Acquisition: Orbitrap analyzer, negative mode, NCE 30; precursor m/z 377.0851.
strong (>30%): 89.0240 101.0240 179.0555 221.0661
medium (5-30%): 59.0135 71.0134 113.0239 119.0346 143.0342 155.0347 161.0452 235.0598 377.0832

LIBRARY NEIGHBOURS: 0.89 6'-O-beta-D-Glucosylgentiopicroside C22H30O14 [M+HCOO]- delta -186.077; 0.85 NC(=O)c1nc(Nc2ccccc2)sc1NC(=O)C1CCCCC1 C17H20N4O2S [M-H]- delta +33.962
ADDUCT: [M+Cl]-
CANDIDATE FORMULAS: C12H22O11 (-1.5 ppm), C9H19F5N4O2S (+2.4 ppm), C13H23FO7S (+2.5 ppm), C16H20ClFN2O3 (+3.1 ppm); 34 CHNOPSFCl formulas within 5 ppm
FORMULA: C12H22O11
DIAGNOSTIC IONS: 113.0239 = hexuronic-acid or hexose ring fragment; 59.0135 = acetate or sugar cross-ring ion
SMILES: O=CC(O)C(O)C(O)C(O)COC1OC(CO)C(O)C(O)C1O
NAME: Melibiose, pure
